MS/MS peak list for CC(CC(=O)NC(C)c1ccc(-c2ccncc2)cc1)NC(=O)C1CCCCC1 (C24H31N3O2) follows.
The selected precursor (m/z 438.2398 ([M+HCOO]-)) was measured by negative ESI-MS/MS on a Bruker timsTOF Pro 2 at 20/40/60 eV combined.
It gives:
Low abundance, below 5%: m/z 154.066 [C11H8N-] 168.082 [C12H10N-] 282.161 [C17H20N3O-]
Less abundant, 5-30%: m/z 239.119 [C15H15N2O-] 224.096 265.134 [C17H17N2O-] 126.093 [C7H12NO-]
Abundant, above 30% of base peak: m/z 392.235 [C24H30N3O2-]
Collision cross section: 217.7
